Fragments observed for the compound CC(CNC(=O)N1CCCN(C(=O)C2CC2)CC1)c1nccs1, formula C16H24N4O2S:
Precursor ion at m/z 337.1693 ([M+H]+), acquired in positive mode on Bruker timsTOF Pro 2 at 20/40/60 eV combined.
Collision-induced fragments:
strong (>30%): 169.134 [C9H17N2O+] 169.044 [C7H9N2OS+] 126.038 [C6H8NS+]
medium (5-30%): 101.108 [C5H13N2+] 337.170 [C16H25N4O2S+] 126.092 [C7H12NO+] 98.006 [C4H4NS+] 113.030 [C5H7NS+] 127.089
weak (<5%): 69.034 [C4H5O+] 171.041 112.022 [C5H6NS+] 128.034
CCS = 171.0
